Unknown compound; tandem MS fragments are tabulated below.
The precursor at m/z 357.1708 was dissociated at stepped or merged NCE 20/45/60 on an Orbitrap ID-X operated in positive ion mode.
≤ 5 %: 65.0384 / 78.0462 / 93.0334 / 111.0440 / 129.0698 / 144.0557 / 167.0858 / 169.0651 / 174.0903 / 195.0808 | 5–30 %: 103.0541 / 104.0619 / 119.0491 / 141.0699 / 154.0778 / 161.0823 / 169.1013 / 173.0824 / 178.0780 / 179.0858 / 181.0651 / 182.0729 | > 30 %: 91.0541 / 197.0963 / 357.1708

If [M+H]+ is correct, the neutral compound is 357.1708 - 1.0073 = 356.1635 Da.
My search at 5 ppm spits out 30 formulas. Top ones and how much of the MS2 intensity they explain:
C22H20N4O -0.5 ppm, 99%
C12H18F2N10O +0.6 ppm, 99%
C14H22ClFN8 -1.3 ppm, 95%
C21H24O5 +3.2 ppm, 91%
C19H21FN4O2 -3.7 ppm, 100%
Candidate C22H20N4O preferred (-0.5 ppm, RDBE 15); candidates such as C19H21FN4O2 achieve the same coverage only with more heteroatom kinds.
Fragment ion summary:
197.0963 C14H13O+, loss of C8H8N4
182.0729 C13H10O+, loss of C9H11N4
179.0858 C14H11+, loss of C8H10N4O
178.0780 C14H10+, loss of C8H11N4O
173.0824 C9H9N4+, loss of C13H12O
119.0491 C8H7O+, loss of C14H14N4
104.0619 C8H8+, loss of C14H13N4O
103.0541 C8H7+, loss of C14H14N4O
91.0541 C7H7+, loss of C15H14N4O; benzyl/tropylium
The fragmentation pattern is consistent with c1(NCCc2ccc(Oc3ccccc3)cc2)ncnc2ccc(N)cc12, formula C22H20N4O.
